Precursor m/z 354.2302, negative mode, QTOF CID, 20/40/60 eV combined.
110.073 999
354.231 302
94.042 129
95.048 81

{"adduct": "[M-H]-", "candidate_formulas": "C12H31ClFN9 (-0.1 ppm), C20H29N5O (+0.7 ppm), C15H35FN3O3P (-7.1 ppm), C16H35ClFN3O2 (-7.6 ppm), C17H33N5OS (-8.7 ppm); 19 CHNOPSFCl formulas within 10 ppm", "formula": "C20H29N5O", "fragments": "110.073 C5H8N3-; 95.048 C6H7O-; 94.042 C4H4N3-", "rdbe": "9", "smiles": "CC(C)c1nncn1CCNC(=O)C1CCCCN1Cc1ccccc1"}
